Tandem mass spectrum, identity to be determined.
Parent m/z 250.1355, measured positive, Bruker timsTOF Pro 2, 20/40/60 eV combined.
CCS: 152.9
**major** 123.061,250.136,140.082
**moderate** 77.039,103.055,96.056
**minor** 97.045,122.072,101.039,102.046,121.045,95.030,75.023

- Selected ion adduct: [M+H]+
- Formula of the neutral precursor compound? C13H16FN3O
- Which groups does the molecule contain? alcohol; benzene ring; pyrazole; aryl fluoride
- Structure, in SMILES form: Cc1cccc(F)c1CNc1ccn(CCO)n1
- Compound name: 2-(3-{[(2-fluoro-6-methylphenyl)methyl]amino}-1H-pyrazol-1-yl)ethan-1-ol
